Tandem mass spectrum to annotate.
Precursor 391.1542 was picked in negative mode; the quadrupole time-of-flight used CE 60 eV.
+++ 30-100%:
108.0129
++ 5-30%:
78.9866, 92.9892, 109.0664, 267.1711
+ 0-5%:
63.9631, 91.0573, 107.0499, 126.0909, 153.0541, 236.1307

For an [M+HCOO]- ion, the uncharged species has mass 391.1542 - 44.9982 = 346.1560 Da.
67 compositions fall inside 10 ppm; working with C15H26N2O5S (-0.7 ppm; RDBE 4).
The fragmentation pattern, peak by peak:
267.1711 C14H23N2O3-, loss of C2H4O4S
109.0664 C7H9O-, loss of C9H18N2O6S
108.0129 C2H6NO2S-, loss of C14H21NO5
107.0499 C7H7O-, loss of C9H20N2O6S
92.9892 CH3NO2S-, loss of C15H24NO5
78.9866 CH3O2S-, loss of C15H24N2O5
63.9631 O2S-, loss of C16H27N2O5
Q: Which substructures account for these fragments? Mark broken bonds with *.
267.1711 *N(C)C1CCN(C(=O)C2CCCC(C(=O)O)C2)CC1
108.0129 *N(C)S(C)(=O)=O
78.9866 *S(C)(=O)=O
Record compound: 3-[4-(N-methylmethanesulfonamido)piperidine-1-carbonyl]cyclohexane-1-carboxylic acid [C15H26N2O5S] CN(C1CCN(C(=O)C2CCCC(C(=O)O)C2)CC1)S(C)(=O)=O
